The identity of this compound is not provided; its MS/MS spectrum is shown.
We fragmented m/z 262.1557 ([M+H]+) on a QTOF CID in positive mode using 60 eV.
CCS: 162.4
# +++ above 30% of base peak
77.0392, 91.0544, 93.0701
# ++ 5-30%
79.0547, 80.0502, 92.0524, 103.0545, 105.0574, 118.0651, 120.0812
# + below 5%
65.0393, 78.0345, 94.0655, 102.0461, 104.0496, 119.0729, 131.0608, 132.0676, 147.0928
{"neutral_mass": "261.1477", "precursor_ion": "C14H20N3O2+", "fragments": "120.0812 C8H10N+, 119.0729 C8H9N+, 118.0651 C8H8N+, 105.0574 C7H7N+, 104.0496 C7H6N+, 103.0545 C8H7+, 91.0544 C7H7+, 80.0502 C5H6N+", "formula": "C14H19N3O2", "name": "6-methyl-4-[6-(propan-2-yl)pyridine-2-carbonyl]piperazin-2-one", "smiles": "CC1CN(C(=O)c2cccc(C(C)C)n2)CC(=O)N1"}
